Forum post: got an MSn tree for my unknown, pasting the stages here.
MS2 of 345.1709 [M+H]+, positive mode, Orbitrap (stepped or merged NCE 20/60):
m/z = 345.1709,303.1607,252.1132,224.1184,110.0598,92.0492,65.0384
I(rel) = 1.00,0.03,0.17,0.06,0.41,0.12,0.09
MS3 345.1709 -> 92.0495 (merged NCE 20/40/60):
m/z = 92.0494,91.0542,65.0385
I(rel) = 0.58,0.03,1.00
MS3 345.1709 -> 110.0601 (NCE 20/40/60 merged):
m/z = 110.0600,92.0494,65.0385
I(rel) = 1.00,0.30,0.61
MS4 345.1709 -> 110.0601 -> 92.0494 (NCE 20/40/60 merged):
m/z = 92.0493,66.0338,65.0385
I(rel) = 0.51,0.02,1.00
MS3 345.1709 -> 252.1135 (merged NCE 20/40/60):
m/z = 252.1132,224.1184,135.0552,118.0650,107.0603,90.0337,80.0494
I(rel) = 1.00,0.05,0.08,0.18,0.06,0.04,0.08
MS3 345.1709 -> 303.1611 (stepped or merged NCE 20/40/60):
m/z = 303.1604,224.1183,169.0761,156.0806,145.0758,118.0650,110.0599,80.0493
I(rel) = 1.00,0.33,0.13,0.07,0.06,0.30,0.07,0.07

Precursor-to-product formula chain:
C21H21N4O+ -(C15H15N3O)-> C6H6N+
C21H21N4O+ -(C6H7N)-> C15H14N3O+
C21H21N4O+ -(C2H2O)-> C19H19N4+
{"formula": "C21H20N4O", "smiles": "Cc1ccc(-c2nc(C)c3c(n2)N(Cc2ccccn2)C(=O)CC3)cc1"}
